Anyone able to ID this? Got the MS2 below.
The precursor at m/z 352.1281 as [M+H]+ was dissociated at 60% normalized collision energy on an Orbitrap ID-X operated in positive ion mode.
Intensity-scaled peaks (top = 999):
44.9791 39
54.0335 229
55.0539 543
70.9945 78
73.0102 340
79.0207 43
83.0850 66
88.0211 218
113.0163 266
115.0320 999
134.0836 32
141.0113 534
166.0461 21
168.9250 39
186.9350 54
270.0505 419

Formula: C17H19F2N3OS
Report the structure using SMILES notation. Cc1nc(NC2CCCCC2)sc1C(=O)Nc1ccc(F)cc1F
